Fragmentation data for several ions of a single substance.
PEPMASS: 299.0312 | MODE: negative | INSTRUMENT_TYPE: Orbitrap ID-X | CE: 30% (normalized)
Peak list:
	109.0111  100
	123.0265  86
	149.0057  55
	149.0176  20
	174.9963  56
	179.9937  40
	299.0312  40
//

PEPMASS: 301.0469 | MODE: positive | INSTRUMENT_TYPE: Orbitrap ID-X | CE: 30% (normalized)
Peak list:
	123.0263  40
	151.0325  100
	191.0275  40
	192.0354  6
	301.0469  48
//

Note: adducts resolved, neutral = 300.0385 from 299.0312 as [M-H]-, 300.0396 from 301.0469 as [M+H]+.
{"formula": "C15H12N2OS2", "fragments": "from the [M-H]- precursor, 174.9963 C8H3N2OS-, 149.0176 C7H5N2S-, 149.0057 C8H5OS-, 123.0265 C7H7S-, 109.0111 C6H5S-", "smiles": "O=C(CSc1ccccc1)Nc1ccc2scnc2c1"}
